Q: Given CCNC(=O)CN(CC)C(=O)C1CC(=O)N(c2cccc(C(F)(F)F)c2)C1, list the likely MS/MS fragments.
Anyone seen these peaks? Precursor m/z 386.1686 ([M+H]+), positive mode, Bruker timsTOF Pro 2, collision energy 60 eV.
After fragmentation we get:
m_z 228.0643; RelativeIntensity 18
m_z 214.0852; RelativeIntensity 18
m_z 208.0577; RelativeIntensity 19
m_z 200.0693; RelativeIntensity 24
m_z 188.0688; RelativeIntensity 20
m_z 185.0465; RelativeIntensity 3
m_z 180.0630; RelativeIntensity 24
m_z 174.0534; RelativeIntensity 100
m_z 173.0330; RelativeIntensity 5
m_z 172.0379; RelativeIntensity 69
m_z 166.0469; RelativeIntensity 4
m_z 159.0416; RelativeIntensity 4
m_z 154.0468; RelativeIntensity 5
m_z 145.0890; RelativeIntensity 3
m_z 145.0267; RelativeIntensity 31
m_z 144.0823; RelativeIntensity 3
m_z 131.0728; RelativeIntensity 8
m_z 130.0660; RelativeIntensity 7
m_z 127.0365; RelativeIntensity 9
m_z 112.0767; RelativeIntensity 9
CCS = 188.5
